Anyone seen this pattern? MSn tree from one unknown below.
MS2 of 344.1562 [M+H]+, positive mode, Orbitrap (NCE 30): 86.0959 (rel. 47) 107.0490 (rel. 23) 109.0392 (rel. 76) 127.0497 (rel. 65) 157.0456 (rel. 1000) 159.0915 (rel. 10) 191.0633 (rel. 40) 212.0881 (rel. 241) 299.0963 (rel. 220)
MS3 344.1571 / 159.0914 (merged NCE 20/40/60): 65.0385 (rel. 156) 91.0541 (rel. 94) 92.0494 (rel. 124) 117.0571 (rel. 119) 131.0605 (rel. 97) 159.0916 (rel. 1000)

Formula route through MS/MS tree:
C19H20F2N3O+, minus C9H9F2NO gives C10H11N2+
FORMULA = C19H19F2N3O
SMILES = Cc1nc2ccccc2n1C1CN(Cc2ccc(OC(F)F)cc2)C1
